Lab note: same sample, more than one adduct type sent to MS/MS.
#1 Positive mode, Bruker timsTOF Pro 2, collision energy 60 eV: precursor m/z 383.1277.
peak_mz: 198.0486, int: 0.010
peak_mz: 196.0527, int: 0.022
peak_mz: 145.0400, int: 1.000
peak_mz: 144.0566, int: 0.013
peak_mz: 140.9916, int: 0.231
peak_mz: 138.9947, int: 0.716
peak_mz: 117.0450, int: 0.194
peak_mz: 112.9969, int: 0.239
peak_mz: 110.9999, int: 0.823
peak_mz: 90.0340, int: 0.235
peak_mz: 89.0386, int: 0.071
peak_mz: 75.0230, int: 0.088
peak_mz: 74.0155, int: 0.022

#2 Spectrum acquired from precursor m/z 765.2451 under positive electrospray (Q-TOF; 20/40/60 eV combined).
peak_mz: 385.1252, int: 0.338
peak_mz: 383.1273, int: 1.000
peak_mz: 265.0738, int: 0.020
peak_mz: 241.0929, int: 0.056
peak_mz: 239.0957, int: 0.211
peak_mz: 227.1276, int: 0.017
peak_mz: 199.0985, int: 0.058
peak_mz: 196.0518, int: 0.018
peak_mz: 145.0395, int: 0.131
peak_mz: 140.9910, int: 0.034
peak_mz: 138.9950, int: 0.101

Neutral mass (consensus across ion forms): 382.1204 from 383.1277 as [M+H]+; 382.1189 from 765.2451 as [2M+H]+
FORMULA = C20H19ClN4O2
FRAGMENTS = from the [M+H]+ precursor, 145.0400 C8H5N2O+; 138.9947 C7H4ClO+; 117.0450 C7H5N2+; 110.9999 C6H4Cl+; 90.0340 C6H4N+
SMILES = O=C(c1cccc(Cl)c1)N1CCCN(C(=O)c2n[nH]c3ccccc23)CC1
NAME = 3-[4-(3-chlorobenzoyl)-1,4-diazepane-1-carbonyl]-1H-indazole
